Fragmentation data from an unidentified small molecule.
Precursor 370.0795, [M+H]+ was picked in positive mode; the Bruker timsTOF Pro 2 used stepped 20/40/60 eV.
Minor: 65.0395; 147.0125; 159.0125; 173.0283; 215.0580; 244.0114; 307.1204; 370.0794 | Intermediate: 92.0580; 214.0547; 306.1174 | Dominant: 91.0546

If [M+H]+ is correct, the neutral compound is 370.0795 - 1.0073 = 369.0722 Da.
Accurate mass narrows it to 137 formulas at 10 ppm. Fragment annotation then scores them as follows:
C12H18F2N3O4PS -0.4 ppm, 98%
C11H14F3N5O4S +1.0 ppm, 98%
C14H16FN5O2S2 -2.0 ppm, 98%
C16H17ClFN3O2S +2.2 ppm, 98%
Both C16H17ClFN3O2S and C11H14F3N5O4S account for the product ions equally. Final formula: C16H17ClFN3O2S (+2.2 ppm, RDBE 9).
MS2 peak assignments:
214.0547 C9H10ClFN3+, loss of C7H8O2S
91.0546 C7H7+, loss of C9H11ClFN3O2S; benzyl/tropylium
Portions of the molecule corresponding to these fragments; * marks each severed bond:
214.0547 *N1CCN(c2ncc(Cl)cc2F)CC1
91.0546 *Cc1ccccc1
The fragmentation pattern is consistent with O=S(=O)(Cc1ccccc1)N1CCN(c2ncc(Cl)cc2F)CC1, formula C16H17ClFN3O2S.
